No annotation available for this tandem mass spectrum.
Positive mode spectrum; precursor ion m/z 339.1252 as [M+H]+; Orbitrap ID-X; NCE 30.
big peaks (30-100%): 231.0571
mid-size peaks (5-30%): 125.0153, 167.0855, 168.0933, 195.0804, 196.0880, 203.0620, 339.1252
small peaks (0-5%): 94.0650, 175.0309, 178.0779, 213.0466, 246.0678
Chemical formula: C20H19ClN2O
Inferred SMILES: Clc1ccccc1COc1cccc(CNCc2cccnc2)c1
